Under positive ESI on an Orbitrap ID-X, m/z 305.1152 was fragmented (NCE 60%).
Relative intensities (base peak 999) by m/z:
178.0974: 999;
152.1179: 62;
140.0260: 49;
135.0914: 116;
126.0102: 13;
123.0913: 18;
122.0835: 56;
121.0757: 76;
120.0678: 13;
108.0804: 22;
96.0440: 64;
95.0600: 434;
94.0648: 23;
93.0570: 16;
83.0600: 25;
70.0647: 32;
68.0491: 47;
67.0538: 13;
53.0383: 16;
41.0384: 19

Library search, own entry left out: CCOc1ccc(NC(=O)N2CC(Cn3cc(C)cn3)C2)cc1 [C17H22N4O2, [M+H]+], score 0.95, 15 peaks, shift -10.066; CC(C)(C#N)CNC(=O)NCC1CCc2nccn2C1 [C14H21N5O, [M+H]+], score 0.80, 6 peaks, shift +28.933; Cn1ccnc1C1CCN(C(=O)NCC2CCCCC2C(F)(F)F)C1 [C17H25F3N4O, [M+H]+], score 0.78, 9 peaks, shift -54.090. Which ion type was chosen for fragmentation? [M+H]+. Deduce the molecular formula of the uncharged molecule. C15H17ClN4O. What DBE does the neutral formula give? 9. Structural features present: urea; benzene ring; pyrazole; aryl chloride. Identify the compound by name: N-(2-chlorophenyl)-3-[(4-methyl-1H-pyrazol-1-yl)methyl]azetidine-1-carboxamide. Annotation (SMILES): Cc1cnn(CC2CN(C(=O)Nc3ccccc3Cl)C2)c1.
